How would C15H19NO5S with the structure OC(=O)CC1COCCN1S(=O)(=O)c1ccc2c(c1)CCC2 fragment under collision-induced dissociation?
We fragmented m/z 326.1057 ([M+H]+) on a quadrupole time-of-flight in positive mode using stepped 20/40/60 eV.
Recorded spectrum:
mz[266.0850]=999
mz[117.0703]=447
mz[115.0547]=230
mz[181.0325]=142
mz[165.0376]=125
mz[91.0545]=95
mz[84.0443]=31
mz[86.0602]=29
